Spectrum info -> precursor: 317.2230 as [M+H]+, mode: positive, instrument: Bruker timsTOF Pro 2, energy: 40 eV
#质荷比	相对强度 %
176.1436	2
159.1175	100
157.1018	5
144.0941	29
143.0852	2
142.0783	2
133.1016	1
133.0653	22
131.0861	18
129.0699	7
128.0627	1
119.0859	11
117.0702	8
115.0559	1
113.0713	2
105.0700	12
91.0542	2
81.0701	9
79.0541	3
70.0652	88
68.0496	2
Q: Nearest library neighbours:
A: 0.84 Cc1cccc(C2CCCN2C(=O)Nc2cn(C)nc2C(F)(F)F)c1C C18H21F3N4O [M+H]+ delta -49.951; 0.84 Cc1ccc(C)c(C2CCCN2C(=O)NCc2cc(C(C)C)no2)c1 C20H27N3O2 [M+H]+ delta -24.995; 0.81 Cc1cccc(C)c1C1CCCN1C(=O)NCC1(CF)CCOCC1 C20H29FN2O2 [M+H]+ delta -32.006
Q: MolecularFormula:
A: C19H28N2O2
Q: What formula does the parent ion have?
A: C19H29N2O2+
Q: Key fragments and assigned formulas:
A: 159.1175 C12H15+; 144.0941 C11H12+; 131.0861 C10H11+; 105.0700 C8H9+; 70.0652 C4H8N+
Q: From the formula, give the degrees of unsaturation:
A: 7
Q: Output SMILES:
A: Cc1cccc(C2CCCN2C(=O)NC2CCC(O)CC2)c1C
